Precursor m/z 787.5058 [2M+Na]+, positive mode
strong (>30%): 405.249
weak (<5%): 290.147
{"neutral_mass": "382.2580", "formula": "C19H34N4O4", "groups": "methoxy; urea; piperidine", "smiles": "COC1CCN(C(=O)NCC2(NC(=O)N3CCC(OC)CC3)CCC2)CC1", "instrument": "Bruker timsTOF Pro 2", "collision_energy": "40 eV", "ccs": "289.1"}
